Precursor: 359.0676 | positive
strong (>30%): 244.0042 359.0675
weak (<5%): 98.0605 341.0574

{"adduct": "[M+H]+", "candidate_formulas": "C15H13F3N2O3S (+1.2 ppm), C16H16ClFO6 (-4.5 ppm), C19H11N4O2P (-4.6 ppm), C12H17F2O8P (-7.2 ppm), C15H19ClN2O2S2 (+7.5 ppm); 149 CHNOPSFCl formulas within 10 ppm", "formula": "C15H13F3N2O3S", "fragments": "341.0574 C15H12F3N2O2S+; 244.0042 C10H5F3NOS+", "smiles": "Cc1c(C(=O)N2CCC(C(=O)O)C2)sc2nc(C(F)(F)F)ccc12", "instrument": "Bruker timsTOF Pro 2", "collision_energy": "20 eV", "ccs": "178.4"}
